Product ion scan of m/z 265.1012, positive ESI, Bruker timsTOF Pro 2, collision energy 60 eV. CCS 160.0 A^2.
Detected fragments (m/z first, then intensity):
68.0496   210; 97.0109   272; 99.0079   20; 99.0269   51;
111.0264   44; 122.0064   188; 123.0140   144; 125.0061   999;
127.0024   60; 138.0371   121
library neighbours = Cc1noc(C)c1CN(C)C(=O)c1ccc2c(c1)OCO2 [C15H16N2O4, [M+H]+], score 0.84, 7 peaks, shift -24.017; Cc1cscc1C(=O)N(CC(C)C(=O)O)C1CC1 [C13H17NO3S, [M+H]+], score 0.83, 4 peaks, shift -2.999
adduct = [M+H]+
formula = C13H16N2O2S
smiles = c1(C)ccc(C(=O)N(C)Cc2c(C)noc2C)s1
